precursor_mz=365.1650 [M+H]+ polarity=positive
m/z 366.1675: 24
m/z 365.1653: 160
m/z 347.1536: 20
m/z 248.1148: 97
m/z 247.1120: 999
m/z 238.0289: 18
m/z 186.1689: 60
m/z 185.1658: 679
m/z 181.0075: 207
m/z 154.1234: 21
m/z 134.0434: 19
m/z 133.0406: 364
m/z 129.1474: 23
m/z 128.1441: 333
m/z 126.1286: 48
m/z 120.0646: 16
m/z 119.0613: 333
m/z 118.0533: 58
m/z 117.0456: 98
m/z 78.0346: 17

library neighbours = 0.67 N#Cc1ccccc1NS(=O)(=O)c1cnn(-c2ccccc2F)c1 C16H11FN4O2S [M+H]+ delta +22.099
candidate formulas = C17H24N4O3S (+2.2 ppm), C15H26F2N4S2 (+2.8 ppm), C14H23ClF2N6O (-3.5 ppm), C12H28ClF2N4O2P (-8.0 ppm); 76 CHNOPSFCl formulas within 10 ppm
formula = C17H24N4O3S
fragments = 247.1120 C10H19N2O3S+; 185.1658 C10H21N2O+; 181.0075 C7H5N2O2S+; 128.1441 C8H18N+; 126.1286 C8H16N+; 119.0613 C7H7N2+; 118.0533 C7H6N2+; 117.0456 C7H5N2+
name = N-[2-oxo-2-(3-propylpiperidin-1-yl)ethyl]-1H-pyrrolo[2,3-b]pyridine-3-sulfonamide
smiles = CCCC1CCCN(C(=O)CNS(=O)(=O)c2c[nH]c3ncccc23)C1
instrument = Bruker timsTOF Pro 2
collision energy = 20/40/60 eV combined
ccs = 189.7
